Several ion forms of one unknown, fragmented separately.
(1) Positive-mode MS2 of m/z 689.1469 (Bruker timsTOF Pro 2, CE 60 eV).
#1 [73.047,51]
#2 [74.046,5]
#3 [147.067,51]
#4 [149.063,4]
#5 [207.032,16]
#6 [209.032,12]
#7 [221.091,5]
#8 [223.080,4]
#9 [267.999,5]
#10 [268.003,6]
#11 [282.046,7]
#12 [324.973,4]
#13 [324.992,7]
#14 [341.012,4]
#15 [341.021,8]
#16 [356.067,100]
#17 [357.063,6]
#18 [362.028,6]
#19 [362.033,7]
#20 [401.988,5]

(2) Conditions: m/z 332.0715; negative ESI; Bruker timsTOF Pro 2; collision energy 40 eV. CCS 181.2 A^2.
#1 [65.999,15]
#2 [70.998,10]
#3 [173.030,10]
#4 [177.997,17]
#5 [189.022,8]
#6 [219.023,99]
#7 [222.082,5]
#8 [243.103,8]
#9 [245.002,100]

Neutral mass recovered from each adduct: 333.0788 from 689.1469 as [2M+Na]+, 333.0788 from 332.0715 as [M-H]-.
1. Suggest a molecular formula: C15H15N3O4S
2. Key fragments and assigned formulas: from the [M-H]- precursor, 245.002 C11H5N2O3S-, 219.023 C10H7N2O2S-, 177.997 C8H4NO2S-, 173.030 C10H7NS-, 65.999 C3NO-
3. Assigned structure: s1cc(-c2ccc([N+](=O)[O-])cc2)nc1CC(=O)N1CCOCC1
